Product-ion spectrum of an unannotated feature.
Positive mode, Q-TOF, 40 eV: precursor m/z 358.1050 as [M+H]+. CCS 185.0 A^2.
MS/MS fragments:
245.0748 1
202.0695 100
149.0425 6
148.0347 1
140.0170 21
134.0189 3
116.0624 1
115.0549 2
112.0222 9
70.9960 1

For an [M+H]+ ion, the uncharged species has mass 358.1050 - 1.0073 = 357.0977 Da.
Mass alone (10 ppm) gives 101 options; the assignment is C18H19N3OS2, error +2.2 ppm, RDBE 11.
Fragment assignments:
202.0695 C12H12NS+, loss of C6H8N2OS
140.0170 C6H6NOS+, loss of C12H14N2S
112.0222 C5H6NS+, loss of C13H14N2OS
Give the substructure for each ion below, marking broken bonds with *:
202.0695 *CCc1nc(-c2ccccc2)c(C)s1
140.0170 *C(=O)c1sc(C)nc1C
112.0222 *c1sc(C)nc1C
The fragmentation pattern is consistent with Cc1nc(C)c(C(=O)NCCc2nc(-c3ccccc3)c(C)s2)s1, formula C18H19N3OS2.
